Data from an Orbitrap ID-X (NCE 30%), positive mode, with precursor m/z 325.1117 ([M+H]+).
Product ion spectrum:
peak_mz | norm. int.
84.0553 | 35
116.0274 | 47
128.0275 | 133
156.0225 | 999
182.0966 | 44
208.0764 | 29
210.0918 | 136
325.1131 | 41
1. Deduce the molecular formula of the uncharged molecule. C17H16N4OS
2. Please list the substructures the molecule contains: amide; thioether; benzene ring
3. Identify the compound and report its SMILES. n1(C)cnnc1SCC(=O)N(c1ccccc1)c1ccccc1
